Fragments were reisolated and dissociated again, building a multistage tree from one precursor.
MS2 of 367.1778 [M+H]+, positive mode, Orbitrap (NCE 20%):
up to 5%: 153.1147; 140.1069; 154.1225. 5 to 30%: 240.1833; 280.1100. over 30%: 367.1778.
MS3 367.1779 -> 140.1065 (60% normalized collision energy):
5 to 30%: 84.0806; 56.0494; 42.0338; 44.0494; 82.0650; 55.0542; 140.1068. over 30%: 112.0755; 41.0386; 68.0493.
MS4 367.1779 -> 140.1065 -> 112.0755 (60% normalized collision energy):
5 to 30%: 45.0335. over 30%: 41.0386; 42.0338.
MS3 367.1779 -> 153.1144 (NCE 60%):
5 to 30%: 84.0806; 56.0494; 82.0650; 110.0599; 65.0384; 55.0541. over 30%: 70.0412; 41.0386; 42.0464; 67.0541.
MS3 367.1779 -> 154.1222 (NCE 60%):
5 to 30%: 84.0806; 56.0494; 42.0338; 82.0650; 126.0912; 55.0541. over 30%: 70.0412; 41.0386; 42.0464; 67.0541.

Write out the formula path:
C19H28ClN2O3+ -(C11H14ClNO2)-> C8H14NO+ -(C2H4)-> C6H10NO+
C19H28ClN2O3+ -(C10H13ClNO2)-> C9H15NO+
C19H28ClN2O3+ -(C10H12ClNO2)-> C9H16NO+
- Empirical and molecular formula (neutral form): C19H27ClN2O3
- In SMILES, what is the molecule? CC(C)(Oc1ccc(Cl)cc1)C(=O)NCC1(N2CCOCC2)CCC1
